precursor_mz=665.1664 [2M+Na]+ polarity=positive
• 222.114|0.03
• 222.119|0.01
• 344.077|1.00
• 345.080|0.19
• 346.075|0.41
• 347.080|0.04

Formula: C15H16ClN3O3
Precursor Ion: C30H32Cl2N6NaO6+
Smiles: O=C(c1ccn(-c2cccc(Cl)c2)n1)N1CC(O)CC1CO
Instrument: Bruker timsTOF Pro 2
Collision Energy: 40 eV
Ccs: 246.2
